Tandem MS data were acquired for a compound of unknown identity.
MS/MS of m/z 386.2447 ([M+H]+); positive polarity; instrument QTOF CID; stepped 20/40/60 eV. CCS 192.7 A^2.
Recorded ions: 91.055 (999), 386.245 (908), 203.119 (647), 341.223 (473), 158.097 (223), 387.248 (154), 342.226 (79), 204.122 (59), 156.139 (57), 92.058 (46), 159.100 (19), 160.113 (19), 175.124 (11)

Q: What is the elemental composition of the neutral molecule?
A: C22H31N3O3
Q: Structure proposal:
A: O1CCCCC12CCN(C(=O)C1CCC(C(N)=O)N1Cc1ccccc1)CC2
Q: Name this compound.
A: rac-(2R,5S)-1-benzyl-5-{1-oxa-9-azaspiro[5.5]undecane-9-carbonyl}pyrrolidine-2-carboxamide
